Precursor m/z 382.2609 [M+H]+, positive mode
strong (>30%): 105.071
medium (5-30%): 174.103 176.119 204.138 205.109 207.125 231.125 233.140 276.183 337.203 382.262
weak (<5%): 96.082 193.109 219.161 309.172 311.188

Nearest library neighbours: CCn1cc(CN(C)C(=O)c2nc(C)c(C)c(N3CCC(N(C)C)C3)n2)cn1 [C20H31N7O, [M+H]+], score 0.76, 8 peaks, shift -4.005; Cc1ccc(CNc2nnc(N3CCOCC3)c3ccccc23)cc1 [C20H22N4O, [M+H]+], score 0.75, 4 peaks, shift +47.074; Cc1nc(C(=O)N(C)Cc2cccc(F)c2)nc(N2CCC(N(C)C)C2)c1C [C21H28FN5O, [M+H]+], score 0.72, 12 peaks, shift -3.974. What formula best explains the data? C22H31N5O. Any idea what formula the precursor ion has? C22H32N5O+. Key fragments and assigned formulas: 233.140 C12H17N4O+, 231.125 C12H15N4O+, 105.071 C8H9+. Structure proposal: CN(Cc1cccc(C)c1)C(=O)c1nc(C)c(C)c(N2CCC(N(C)C)C2)n1. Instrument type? Bruker timsTOF Pro 2. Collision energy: 40 eV. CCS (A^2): 195.0.
